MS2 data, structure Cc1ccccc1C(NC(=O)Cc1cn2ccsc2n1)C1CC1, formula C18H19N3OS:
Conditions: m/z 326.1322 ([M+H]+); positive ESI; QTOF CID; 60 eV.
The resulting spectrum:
large (> 30 %) | 105.0701 [C8H9+], 130.0777 [C10H10+], 115.0546 [C9H7+], 129.0700 [C10H9+], 91.0543 [C7H7+]
medium (5–30 %) | 128.0623 [C10H8+], 117.0700 [C9H9+], 79.0542 [C6H7+]
CCS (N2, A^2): 183.5
